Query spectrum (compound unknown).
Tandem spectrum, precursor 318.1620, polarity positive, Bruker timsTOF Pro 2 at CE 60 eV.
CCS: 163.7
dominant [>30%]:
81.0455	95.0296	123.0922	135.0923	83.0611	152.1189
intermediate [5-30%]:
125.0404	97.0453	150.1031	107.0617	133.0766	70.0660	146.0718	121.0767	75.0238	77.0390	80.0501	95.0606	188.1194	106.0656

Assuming [M+H]+, subtracting the adduct gives 318.1620 - 1.0073 = 317.1547 Da for the neutral.
Within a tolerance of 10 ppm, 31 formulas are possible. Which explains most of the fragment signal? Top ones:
C10H20FN9S +0.3 ppm, 100%
C17H20FN3O2 +2.4 ppm, 100%
C10H17F2N9O +7.3 ppm, 100%
Fragment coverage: C17H20FN3O2 equals C10H20FN9S. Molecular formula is C17H20FN3O2 (+2.4 ppm, RDBE 9).
Fragment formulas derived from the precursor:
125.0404 C7H6FO+, loss of C10H15N3O
123.0922 C7H11N2+, loss of C10H10FNO2
97.0453 C6H6F+, loss of C11H15N3O2
95.0296 C6H4F+, loss of C11H17N3O2
83.0611 C4H7N2+, loss of C13H14FNO2
Proposed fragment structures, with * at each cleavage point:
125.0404 *COc1cccc(F)c1
97.0453 *c1cccc(F)c1
95.0296 *c1cccc(F)c1
83.0611 *C(*)c1ccn[nH]1
Confirmed: O=C(CCOc1cccc(F)c1)N1CCCC(c2ccn[nH]2)C1 (C17H20FN3O2).
